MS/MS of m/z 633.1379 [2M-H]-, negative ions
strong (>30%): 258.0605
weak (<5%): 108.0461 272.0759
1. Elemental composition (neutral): C16H15NO4S
2. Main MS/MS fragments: 258.0605 C14H12NO2S-
3. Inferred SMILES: c1cc(NC(=O)C2CC2c2ccsc2)cc(OCC(=O)O)c1
4. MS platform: Bruker timsTOF Pro 2
5. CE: 60 eV
6. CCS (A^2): 238.1
